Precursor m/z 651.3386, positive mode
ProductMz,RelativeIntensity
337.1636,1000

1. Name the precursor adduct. [2M+Na]+
2. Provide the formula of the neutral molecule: C17H22N4O2
3. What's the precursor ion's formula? C34H44N8NaO4+
4. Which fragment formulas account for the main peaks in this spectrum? 337.1636 C17H22N4NaO2+
5. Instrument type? Bruker timsTOF Pro 2
6. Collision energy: 40 eV
7. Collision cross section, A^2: 239.1
